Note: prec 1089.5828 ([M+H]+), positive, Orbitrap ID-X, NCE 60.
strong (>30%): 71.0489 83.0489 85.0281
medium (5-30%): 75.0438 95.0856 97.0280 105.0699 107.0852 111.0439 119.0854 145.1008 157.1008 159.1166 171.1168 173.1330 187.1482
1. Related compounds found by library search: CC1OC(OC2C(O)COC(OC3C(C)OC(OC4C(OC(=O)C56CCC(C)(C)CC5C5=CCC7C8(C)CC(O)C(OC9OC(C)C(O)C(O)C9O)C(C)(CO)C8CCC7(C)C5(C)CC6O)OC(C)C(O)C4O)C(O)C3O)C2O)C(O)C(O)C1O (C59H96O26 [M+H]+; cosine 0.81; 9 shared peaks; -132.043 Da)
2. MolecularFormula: C54H88O22
3. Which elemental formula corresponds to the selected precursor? C54H89O22+
4. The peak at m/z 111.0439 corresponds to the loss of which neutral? C48H82O20
5. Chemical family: Prenol lipids / Terpene glycosides
6. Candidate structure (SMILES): CC1OC(OC2C(OC3CCC4(C)C(CCC5(C)C4C=CC46OCC7(CCC(C)(C)CC74)C(OC4OC(C)C(O)C(O)C4O)CC56C)C3(C)CO)OC(CO)C(O)C2OC2OC(CO)C(O)C(O)C2O)C(O)C(O)C1O
